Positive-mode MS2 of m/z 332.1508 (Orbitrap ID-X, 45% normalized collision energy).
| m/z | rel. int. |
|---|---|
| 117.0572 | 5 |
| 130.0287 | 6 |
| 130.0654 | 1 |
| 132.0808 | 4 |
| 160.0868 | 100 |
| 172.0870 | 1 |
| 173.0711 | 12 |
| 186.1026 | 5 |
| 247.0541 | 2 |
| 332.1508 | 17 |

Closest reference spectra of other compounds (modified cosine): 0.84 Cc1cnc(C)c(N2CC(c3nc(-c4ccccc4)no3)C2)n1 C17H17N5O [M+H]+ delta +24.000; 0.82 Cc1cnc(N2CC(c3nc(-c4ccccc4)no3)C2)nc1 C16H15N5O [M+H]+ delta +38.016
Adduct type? [M+H]+
Possible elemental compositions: C19H17N5O (+0.6 ppm), C13H24F3NO3S (+1.9 ppm), C12H23F2NO7 (-2.2 ppm), C9H26N5O4PS (-2.4 ppm), C10H26ClN5O3S (-2.9 ppm); 24 CHNOPSFCl formulas within 5 ppm
MolecularFormula: C19H17N5O
Label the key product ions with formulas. 173.0711 C10H9N2O+, 160.0868 C9H10N3+, 130.0287 C8H4NO+
What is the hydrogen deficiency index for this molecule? 14
Putative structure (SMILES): Cc1cc(-c2ccncc2)nn1CCNC(=O)c1cccc(C#N)c1
